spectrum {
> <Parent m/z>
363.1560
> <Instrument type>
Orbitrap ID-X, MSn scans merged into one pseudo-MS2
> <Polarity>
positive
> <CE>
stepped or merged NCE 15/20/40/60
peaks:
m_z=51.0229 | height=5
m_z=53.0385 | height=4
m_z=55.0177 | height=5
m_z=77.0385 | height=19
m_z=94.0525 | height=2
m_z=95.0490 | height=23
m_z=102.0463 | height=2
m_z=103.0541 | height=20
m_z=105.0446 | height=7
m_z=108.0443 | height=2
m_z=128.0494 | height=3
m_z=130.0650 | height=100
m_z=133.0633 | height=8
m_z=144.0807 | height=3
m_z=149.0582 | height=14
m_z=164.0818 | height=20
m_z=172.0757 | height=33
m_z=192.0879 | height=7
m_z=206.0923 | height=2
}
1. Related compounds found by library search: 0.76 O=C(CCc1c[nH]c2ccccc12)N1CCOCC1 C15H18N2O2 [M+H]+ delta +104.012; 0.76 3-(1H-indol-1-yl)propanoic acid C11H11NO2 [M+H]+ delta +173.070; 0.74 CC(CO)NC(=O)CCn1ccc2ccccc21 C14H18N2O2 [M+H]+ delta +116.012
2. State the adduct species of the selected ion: [M+H]+
3. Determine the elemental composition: C19H18N6O2
4. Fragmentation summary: 172.0757 C11H10NO+; 130.0650 C9H8N+; 77.0385 C6H5+
5. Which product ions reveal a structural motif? 130.0650 = indolylmethyl (quinolinium); 77.0385 = phenyl
6. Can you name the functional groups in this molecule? amide; methoxy; benzene ring; indole
7. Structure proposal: COc1ccc(NC(=O)CCc2c[nH]c3ccccc23)cc1-n1cnnn1
